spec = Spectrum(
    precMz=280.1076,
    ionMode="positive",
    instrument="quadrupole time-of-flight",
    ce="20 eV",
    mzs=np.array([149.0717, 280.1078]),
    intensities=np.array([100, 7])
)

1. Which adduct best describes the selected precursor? [M+H]+
2. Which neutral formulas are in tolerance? C8H15ClFN7O (-2.7 ppm), C11H13F4N3O (+3.0 ppm), C9H18N3O5P (+6.9 ppm), C15H18ClNO2 (-8.2 ppm); 26 CHNOPSFCl formulas within 10 ppm
3. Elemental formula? C11H13F4N3O
4. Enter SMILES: C1CCc2n[nH]c(C(=O)NCC(F)(F)C(F)F)c2C1
